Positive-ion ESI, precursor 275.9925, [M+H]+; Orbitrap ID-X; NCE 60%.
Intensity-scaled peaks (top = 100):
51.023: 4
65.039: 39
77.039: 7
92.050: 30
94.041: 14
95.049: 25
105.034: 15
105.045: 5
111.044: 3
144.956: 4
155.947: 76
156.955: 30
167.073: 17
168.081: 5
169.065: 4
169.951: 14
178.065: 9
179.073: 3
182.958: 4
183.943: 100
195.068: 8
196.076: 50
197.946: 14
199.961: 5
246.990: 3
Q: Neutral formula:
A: C13H9NOSe
Q: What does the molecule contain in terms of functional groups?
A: benzene ring
Q: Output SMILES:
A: O=c1c2ccccc2[se]n1-c1ccccc1
Q: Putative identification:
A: ebselen
